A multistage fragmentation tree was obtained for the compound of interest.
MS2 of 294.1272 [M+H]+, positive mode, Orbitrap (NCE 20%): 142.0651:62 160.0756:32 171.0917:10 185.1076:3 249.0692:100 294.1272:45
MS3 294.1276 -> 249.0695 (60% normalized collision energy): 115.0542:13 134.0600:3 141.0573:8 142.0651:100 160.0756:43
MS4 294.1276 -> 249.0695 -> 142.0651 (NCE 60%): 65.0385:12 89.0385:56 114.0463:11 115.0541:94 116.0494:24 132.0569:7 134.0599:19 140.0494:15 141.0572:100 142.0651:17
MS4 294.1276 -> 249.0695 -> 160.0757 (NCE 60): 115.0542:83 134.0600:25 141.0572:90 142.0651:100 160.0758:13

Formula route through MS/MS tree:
C14H20N3O2S+ -(C2H7N)-> C12H13N2O2S+ -(C2H5NO2S)-> C10H8N+
Question: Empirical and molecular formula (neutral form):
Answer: C14H19N3O2S
Question: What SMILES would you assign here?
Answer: CN(C)S(=O)(=O)CCNCc1cccc2cccnc12
